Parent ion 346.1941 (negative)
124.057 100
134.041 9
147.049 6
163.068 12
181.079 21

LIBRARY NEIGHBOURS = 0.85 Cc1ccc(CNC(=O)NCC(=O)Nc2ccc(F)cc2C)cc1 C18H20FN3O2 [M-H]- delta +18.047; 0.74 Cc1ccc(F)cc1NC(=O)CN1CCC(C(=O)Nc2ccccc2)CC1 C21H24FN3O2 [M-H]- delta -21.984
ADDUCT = [M-H]-
NEUTRAL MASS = 347.2009
FORMULA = C19H26FN3O2
FRAGMENTS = 181.079 C9H10FN2O-; 163.068 C9H8FN2-; 147.049 C9H6FN-; 134.041 C8H5FN-; 124.057 C7H7FN-
SMILES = O=C(NCC(=O)Nc1cc(F)ccc1C)NC(C)C1CC2CCC1C2
INSTRUMENT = Bruker timsTOF Pro 2
COLLISION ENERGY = 60 eV
CCS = 185.2
